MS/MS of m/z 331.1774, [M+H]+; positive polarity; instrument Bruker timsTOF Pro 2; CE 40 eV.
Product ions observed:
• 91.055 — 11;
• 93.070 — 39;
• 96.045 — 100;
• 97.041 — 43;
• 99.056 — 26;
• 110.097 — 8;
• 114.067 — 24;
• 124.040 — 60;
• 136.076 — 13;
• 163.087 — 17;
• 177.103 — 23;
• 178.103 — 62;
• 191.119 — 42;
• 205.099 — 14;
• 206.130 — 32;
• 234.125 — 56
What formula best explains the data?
C17H22N4O3
Putative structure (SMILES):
N1(C(=O)c2oc(C)nc2C)CC2CCCC2(c2nnc(CC)o2)C1
